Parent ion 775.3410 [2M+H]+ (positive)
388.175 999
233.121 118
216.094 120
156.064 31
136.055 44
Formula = C20H20F3N5
Fragments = 388.175 C20H21F3N5+, 233.121 C12H14FN4+, 216.094 C12H11FN3+, 156.064 C8H8F2N+, 136.055 C8H7FN+
Smiles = CC(NC1CCc2nnc(-c3ccc(F)cc3)n2C1)c1ccc(C(F)F)nc1
Instrument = Bruker timsTOF Pro 2
Collision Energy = 20/40/60 eV combined
Ccs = 256.6
